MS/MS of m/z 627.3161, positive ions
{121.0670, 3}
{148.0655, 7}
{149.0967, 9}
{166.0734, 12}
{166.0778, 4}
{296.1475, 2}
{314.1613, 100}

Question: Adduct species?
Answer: [2M+H]+
Question: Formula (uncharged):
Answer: C16H19N5O2
Question: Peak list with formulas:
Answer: 314.1613 C16H20N5O2+; 166.0734 C6H8N5O+; 149.0967 C10H13O+
Question: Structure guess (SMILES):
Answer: CCC(Nc1ccc2nnc(CO)n2n1)c1ccc(OC)cc1
Question: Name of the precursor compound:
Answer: (6-{[1-(4-methoxyphenyl)propyl]amino}-[1,2,4]triazolo[4,3-b]pyridazin-3-yl)methanol
Question: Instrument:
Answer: Bruker timsTOF Pro 2
Question: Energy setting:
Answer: 40 eV
Question: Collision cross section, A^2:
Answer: 270.1
